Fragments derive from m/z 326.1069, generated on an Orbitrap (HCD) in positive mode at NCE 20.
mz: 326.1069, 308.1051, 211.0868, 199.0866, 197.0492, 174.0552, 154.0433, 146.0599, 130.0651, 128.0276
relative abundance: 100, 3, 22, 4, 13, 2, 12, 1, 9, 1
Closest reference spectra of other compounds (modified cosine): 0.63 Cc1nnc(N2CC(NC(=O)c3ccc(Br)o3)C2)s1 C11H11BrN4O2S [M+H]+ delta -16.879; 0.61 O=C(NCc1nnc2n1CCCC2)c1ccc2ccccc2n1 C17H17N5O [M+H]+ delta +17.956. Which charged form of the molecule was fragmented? [M+H]+. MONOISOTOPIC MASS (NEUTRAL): 325.0997. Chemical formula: C16H15N5OS. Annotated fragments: 211.0868 C13H11N2O+, 199.0866 C12H11N2O+, 197.0492 C7H9N4OS+, 154.0433 C6H8N3S+, 130.0651 C9H8N+. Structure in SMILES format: Cc1nnc(N2CC(NC(=O)c3ccc4ccccc4n3)C2)s1. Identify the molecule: N-[1-(5-Methyl-1,3,4-thiadiazol-2-yl)azetidin-3-yl]quinoline-2-carboxamide.
